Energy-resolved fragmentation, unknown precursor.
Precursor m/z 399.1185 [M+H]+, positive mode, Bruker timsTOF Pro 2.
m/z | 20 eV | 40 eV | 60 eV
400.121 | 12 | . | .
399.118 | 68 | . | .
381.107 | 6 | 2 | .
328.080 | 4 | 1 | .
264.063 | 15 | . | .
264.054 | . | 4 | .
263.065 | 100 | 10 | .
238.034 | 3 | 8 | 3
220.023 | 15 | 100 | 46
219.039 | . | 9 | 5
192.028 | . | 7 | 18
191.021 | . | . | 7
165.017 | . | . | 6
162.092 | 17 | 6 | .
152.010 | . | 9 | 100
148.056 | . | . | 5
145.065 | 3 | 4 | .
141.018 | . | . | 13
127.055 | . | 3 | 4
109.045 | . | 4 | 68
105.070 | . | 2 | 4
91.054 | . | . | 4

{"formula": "C21H19FN2O3S", "smiles": "c1(C(=O)N2CCOC(c3cccc(O)c3)C2)csc(Cc2ccccc2F)n1"}
